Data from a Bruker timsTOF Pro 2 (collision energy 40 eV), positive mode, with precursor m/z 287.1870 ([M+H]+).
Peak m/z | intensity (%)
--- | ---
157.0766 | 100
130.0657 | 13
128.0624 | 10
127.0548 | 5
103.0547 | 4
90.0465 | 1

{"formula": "C16H22N4O", "smiles": "CN1CCOC(CNCc2ccc(-n3cccn3)cc2)C1"}
